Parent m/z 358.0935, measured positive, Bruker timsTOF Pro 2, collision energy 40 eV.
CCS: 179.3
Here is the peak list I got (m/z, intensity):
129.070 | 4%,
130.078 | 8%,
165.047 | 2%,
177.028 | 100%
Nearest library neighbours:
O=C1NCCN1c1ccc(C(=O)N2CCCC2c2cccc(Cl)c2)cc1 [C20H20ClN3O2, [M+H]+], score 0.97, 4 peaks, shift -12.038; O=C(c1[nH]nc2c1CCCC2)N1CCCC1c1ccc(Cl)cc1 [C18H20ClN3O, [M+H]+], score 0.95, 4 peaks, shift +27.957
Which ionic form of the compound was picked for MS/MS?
[M+H]+
Neutral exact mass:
357.0856
Suggest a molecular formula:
C16H15ClF3N3O
Label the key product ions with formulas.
129.070 C10H9+
Unsaturation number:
9
Moieties:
amide; benzene ring; pyrazole; trifluoromethyl; aryl chloride
Title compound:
N-{[1-(3-chlorophenyl)cyclopropyl]methyl}-1-(2,2,2-trifluoroethyl)-1H-pyrazole-4-carboxamide
Annotated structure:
O=C(NCC1(c2cccc(Cl)c2)CC1)c1cnn(CC(F)(F)F)c1
